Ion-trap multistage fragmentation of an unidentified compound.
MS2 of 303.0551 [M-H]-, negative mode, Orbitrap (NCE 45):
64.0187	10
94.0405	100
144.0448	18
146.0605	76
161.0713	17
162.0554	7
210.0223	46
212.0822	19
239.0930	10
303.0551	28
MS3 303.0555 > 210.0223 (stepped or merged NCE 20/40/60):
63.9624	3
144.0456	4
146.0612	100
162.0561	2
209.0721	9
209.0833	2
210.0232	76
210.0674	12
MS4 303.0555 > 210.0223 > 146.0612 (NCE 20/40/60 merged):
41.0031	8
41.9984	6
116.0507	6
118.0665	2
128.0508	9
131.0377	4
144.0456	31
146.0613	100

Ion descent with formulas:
C13H11N4O3S- -(C4H3N3)-> C9H8NO3S- -(O2S)-> C9H8NO-
formula: C13H12N4O3S
smiles: O=C1CCc2cc(S(=O)(=O)Nc3cccnn3)ccc2N1
